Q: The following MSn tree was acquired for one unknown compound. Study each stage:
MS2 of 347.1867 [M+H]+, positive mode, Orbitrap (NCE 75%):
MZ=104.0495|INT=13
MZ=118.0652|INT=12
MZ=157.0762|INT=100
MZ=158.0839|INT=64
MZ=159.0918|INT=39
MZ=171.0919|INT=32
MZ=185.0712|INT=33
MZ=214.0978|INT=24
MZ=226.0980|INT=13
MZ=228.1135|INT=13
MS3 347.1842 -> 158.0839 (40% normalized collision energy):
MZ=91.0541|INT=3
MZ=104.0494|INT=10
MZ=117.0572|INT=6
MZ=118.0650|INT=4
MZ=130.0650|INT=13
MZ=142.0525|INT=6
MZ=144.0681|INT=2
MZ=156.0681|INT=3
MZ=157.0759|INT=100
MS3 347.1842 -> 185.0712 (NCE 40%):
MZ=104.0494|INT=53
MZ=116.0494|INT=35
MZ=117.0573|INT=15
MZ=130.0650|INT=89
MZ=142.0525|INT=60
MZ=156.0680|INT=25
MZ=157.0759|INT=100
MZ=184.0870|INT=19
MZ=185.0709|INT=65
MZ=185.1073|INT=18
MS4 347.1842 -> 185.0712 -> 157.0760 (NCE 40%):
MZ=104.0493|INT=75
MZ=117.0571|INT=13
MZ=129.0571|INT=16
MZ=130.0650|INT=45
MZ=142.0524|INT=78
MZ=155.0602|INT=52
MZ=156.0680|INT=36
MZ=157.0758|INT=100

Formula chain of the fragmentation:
C21H23N4O+ -(C11H13N2O)-> C10H10N2+
C21H23N4O+ -(C10H14N2)-> C11H9N2O+ -(CO)-> C10H9N2+
formula: C21H22N4O
smiles: Cn1cc(-c2ccncc2)cc1C(=O)N1CCN(c2ccccc2)CC1
